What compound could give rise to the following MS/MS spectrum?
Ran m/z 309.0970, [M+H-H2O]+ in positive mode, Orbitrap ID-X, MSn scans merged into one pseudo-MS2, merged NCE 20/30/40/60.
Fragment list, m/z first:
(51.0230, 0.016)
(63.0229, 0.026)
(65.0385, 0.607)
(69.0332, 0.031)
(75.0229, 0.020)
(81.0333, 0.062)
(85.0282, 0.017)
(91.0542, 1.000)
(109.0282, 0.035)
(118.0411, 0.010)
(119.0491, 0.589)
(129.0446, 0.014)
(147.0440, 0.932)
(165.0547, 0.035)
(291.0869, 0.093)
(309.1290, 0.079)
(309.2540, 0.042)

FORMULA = C15H18O8
SMILES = O=C(C=Cc1ccccc1O)OC1OC(CO)C(O)C(O)C1O
